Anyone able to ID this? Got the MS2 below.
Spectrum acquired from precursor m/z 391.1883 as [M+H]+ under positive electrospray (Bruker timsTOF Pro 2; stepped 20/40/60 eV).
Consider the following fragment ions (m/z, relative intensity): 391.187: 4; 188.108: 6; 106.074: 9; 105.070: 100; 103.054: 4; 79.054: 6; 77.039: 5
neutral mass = 390.1804
precursor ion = C21H23N6O2+
fragments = 188.108 C12H14NO+; 105.070 C8H9+; 103.054 C8H7+; 79.054 C6H7+; 77.039 C6H5+
diagnostic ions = 77.039 = phenyl
formula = C21H22N6O2
rdbe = 14
groups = amide; lactam; benzene ring
smiles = Cc1ccc(CN2C(=O)CCC2C(=O)NCc2nnnn2-c2ccccc2)cc1
